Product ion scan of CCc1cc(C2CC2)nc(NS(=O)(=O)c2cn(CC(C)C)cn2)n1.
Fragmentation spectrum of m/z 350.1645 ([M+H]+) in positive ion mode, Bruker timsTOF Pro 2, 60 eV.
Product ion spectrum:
67.0296=0.06 = C3H3N2+
68.0500=0.08
69.0449=0.21 = C3H5N2+
80.0497=0.09
81.0572=0.10
87.0010=0.08 = C2H3N2S+
92.0498=0.06 = C6H6N+
96.0811=0.10
107.0616=0.11 = C6H7N2+
130.9916=0.20 = C3H3N2O2S+
133.0642=0.15
134.0717=0.20 = C7H8N3+
147.0788=0.19
148.0878=0.16 = C8H10N3+
162.1029=1.00 = C9H12N3+
164.1187=0.12 = C9H14N3+
Ion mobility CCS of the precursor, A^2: 187.4
